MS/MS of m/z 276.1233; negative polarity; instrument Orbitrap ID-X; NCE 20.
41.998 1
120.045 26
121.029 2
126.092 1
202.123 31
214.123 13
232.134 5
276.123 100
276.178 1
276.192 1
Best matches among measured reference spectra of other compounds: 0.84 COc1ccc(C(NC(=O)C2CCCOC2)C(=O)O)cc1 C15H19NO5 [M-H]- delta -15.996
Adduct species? [M-H]-
Proposed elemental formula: C15H19NO4
Formula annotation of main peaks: 232.134 C14H18NO2-, 214.123 C14H16NO-, 202.123 C13H16NO-, 120.045 C7H6NO-
Any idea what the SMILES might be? O=C(O)c1ccc(C(=O)N2CCCC2CCCO)cc1
